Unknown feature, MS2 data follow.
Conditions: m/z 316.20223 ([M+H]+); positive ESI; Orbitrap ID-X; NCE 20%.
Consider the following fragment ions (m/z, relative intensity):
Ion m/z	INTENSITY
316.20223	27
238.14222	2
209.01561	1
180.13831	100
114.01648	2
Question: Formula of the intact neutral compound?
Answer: C18H25N3O2
Question: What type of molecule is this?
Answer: Organic acids and derivatives > Carboxylic acids and derivatives > Amino acids, peptides, and analogues
Question: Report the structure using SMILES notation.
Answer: N#CC1CC2CC2N1C(=O)C(N)C12CC3CC(CC(O)(C3)C1)C2
Question: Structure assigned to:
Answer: Saxagliptin
